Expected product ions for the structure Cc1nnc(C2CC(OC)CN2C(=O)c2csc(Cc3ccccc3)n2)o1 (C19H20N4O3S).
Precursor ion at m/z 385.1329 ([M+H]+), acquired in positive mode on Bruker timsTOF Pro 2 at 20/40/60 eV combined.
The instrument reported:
{385.134, 23} = C19H21N4O3S+;{303.100, 2};{301.101, 35} = C16H17N2O2S+;{204.030, 6};{202.033, 100} = C11H8NOS+;{174.038, 4} = C10H8NS+;{134.019, 22};{91.055, 13} = C7H7+
Collision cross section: 188.1
